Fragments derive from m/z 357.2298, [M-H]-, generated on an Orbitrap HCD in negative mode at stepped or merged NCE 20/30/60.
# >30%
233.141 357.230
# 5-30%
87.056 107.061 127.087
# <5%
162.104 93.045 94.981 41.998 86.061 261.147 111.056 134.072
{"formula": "C20H30N4O2", "smiles": "CC(NC(=O)CC1CCCCC1)C(=O)NC1CCN(c2ccccn2)C1"}
